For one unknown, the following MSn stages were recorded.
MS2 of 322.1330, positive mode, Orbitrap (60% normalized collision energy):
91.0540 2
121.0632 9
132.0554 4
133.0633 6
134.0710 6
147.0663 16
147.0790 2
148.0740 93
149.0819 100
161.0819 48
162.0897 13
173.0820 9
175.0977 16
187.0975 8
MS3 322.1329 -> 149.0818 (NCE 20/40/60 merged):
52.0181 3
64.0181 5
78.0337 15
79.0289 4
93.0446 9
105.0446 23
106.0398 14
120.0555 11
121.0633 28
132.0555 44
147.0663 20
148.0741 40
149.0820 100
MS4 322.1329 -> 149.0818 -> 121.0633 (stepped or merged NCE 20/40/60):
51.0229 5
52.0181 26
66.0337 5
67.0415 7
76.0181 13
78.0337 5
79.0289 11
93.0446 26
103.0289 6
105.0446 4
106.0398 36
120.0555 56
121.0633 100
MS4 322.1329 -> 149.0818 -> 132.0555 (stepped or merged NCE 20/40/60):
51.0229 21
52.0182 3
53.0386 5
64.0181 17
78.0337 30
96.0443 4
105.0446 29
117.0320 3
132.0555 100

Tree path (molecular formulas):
C14H20N5O2S+ -(C7H11NO2S)-> C7H9N4+ -(CH2N)-> C6H7N3+
C14H20N5O2S+ -(C7H11NO2S)-> C7H9N4+ -(H3N)-> C7H6N3+
Ionized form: [M+H]+
Give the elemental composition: C14H19N5O2S
Give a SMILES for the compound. Cn1ccc2c(N3CCN(S(=O)(=O)C4CC4)CC3)ncnc21
Give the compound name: 1-(cyclopropanesulfonyl)-4-{7-methyl-7H-pyrrolo[2,3-d]pyrimidin-4-yl}piperazine
